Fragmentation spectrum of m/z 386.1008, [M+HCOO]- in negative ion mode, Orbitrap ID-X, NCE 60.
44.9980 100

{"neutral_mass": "341.1021", "candidate_formulas": "C20H14F3NO (-0.4 ppm), C12H18F3N3O3S (+1.5 ppm), C8H17F5N5O2P (-4.1 ppm); 39 CHNOPSFCl formulas within 5 ppm", "formula": "C12H18F3N3O3S", "smiles": "Cc1c(S(=O)(=O)N2CCCC(O)(C(F)(F)F)CC2)cnn1C"}
